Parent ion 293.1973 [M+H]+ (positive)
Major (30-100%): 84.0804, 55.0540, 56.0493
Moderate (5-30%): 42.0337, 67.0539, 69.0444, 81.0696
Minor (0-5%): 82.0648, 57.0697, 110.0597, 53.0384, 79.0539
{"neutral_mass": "292.1899", "candidate_formulas": "C15H24N4O2 (+0.3 ppm), C15H32OS2 (+1.9 ppm), C8H24N10S (-2.0 ppm), C10H25ClN8 (+3.3 ppm), C14H28O6 (+4.9 ppm); 6 CHNOPSFCl formulas within 5 ppm", "formula": "C15H24N4O2", "fragments": "84.0804 C5H10N+, 67.0539 C5H7+, 56.0493 C3H6N+, 55.0540 C4H7+, 42.0337 C2H4N+", "name": "4-(1H-imidazol-1-yl)-N-[(1r,4r)-4-hydroxycyclohexyl]piperidine-1-carboxamide", "smiles": "O=C(NC1CCC(O)CC1)N1CCC(n2ccnc2)CC1", "instrument": "Orbitrap ID-X", "collision_energy": "60% (normalized)"}
